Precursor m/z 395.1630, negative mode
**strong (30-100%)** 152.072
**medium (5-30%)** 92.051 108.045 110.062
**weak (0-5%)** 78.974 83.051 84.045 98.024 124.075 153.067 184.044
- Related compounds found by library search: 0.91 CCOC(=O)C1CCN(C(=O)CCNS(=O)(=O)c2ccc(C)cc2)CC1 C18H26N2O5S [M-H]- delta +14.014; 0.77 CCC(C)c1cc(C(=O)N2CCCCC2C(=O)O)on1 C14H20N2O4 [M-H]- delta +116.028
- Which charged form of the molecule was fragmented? [M-H]-
- Which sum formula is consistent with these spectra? C19H28N2O5S
- Fragmentation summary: 184.044 C8H10NO2S-; 152.072 C8H10NO2-; 110.062 C6H8NO-; 108.045 C6H6NO-; 92.051 C6H6N-
- Structure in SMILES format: CCOC(=O)C1CCN(C(=O)CCNS(=O)(=O)c2cc(C)ccc2C)CC1
- MS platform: Bruker timsTOF Pro 2
- CE: 60 eV
- Collision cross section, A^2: 194.8
